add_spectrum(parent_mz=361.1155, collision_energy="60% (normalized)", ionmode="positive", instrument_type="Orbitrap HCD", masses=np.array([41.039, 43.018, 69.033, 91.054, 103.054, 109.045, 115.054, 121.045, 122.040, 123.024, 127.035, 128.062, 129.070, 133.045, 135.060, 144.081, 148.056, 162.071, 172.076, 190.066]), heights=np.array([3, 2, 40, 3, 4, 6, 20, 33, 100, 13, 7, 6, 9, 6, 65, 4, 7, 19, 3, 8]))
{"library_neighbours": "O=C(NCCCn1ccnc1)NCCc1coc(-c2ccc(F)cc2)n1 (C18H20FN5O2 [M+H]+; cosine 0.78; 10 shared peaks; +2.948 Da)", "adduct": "[M+H]+", "neutral_mass": "360.1086", "candidate_formulas": "C9H22ClFN8S2 (+0.2 ppm), C19H15F3N2O2 (-0.9 ppm), C15H24Cl2F2O3 (+3.2 ppm), C15H25N2O2PS2 (-3.6 ppm), C16H16F4N2O3 (-4.1 ppm); 54 CHNOPSFCl formulas within 5 ppm", "formula": "C19H15F3N2O2", "fragments": "190.066 C11H9FNO+, 162.071 C10H9FN+, 148.056 C9H7FN+, 144.081 C10H10N+, 127.035 C7H5F2+, 122.040 C7H5FN+, 121.045 C8H6F+, 109.045 C7H6F+", "groups": "amide; benzene ring; aryl fluoride", "smiles": "O=C(NCCc1coc(-c2ccc(F)cc2)n1)C(F)(F)c1ccccc1"}
